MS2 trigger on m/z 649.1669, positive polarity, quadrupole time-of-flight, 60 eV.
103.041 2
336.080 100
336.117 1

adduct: [2M+Na]+
neutral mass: 313.0896
formula: C13H16FN3O3S
precursor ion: C26H32F2N6NaO6S2+
